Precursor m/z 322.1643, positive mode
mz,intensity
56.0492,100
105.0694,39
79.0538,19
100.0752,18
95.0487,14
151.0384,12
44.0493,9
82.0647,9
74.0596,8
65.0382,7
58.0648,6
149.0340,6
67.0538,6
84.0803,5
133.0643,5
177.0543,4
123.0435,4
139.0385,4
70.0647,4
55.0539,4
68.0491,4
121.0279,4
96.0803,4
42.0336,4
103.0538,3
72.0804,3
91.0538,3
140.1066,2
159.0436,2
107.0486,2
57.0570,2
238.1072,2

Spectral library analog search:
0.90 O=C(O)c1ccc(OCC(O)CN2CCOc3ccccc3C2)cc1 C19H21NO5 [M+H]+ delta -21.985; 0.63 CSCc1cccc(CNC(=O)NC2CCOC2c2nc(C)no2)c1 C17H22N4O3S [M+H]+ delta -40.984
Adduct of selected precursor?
[M+H]+
Formulas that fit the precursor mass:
C17H23NO5 (-1.9 ppm), C13H19F4N5 (-2.0 ppm), C12H23F4NO4 (+2.2 ppm), C10H20FN7O4 (+2.9 ppm), C8H22F3N7OS (+3.6 ppm); 11 CHNOPSFCl formulas within 5 ppm
Formula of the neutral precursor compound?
C17H23NO5
Substructure-indicative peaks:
100.0752 = methylene-morpholinium
Which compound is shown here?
4-(2-hydroxy-3-{8-oxa-5-azaspiro[3.5]nonan-5-yl}propoxy)benzoic acid
Annotated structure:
O=C(O)c1ccc(OCC(O)CN2CCOCC23CCC3)cc1
Which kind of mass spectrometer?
Orbitrap ID-X
Collision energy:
NCE 60
